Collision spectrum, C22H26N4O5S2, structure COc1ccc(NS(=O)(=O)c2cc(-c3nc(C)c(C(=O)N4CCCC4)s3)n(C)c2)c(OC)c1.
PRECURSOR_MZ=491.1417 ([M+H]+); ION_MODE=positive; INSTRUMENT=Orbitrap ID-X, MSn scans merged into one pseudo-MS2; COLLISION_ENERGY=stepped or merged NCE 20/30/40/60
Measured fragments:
#peak_mz|Relative|assignment
41.0260|12.0|C2H3N+
55.0541|5.3|C4H7+
56.0130|3.6|C2H2NO+
67.0415|67.6|C4H5N+
70.9949|3.7|
93.0572|4.6|C6H7N+
95.0365|74.1|
98.0599|9.1|C5H8NO+
110.0599|80.3|C6H8NO+
124.0756|5.5|C7H10NO+
138.0549|100.0|C7H8NO2+
152.0706|9.8|C8H10NO2+
153.0784|96.7|C8H11NO2+
177.0481|3.4|C9H9N2S+
178.0559|7.3|C9H10N2S+
204.0351|15.4|
205.0429|7.3|C10H9N2OS+
275.1087|6.9|
420.0686|4.6|C18H18N3O5S2+
491.1422|16.6|C22H27N4O5S2+
